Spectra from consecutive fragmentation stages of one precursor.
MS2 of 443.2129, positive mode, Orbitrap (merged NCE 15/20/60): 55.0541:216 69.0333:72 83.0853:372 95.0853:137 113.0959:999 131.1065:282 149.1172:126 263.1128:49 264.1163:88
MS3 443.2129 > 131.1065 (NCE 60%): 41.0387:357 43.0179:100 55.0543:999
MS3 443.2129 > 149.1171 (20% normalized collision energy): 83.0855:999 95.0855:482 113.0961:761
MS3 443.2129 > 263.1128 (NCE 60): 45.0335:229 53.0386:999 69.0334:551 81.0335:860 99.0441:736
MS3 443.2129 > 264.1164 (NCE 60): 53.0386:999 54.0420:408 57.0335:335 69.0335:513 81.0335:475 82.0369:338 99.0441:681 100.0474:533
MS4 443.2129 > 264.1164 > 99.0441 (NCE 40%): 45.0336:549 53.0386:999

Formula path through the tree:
C18H35O12+ -(C11H20O10)-> C7H15O2+
C18H35O12+ -(C11H18O9)-> C7H17O3+
C18H35O12+ -(C7H16O5)-> C11H19O7+
adduct	[M+H]+
formula	C18H34O12
class	Lipids and lipid-like molecules > Fatty Acyls > Fatty acyl glycosides
smiles	CC(C)C(O)(CO)CCOC1OC(COC2OCC(O)(CO)C2O)C(O)C(O)C1O
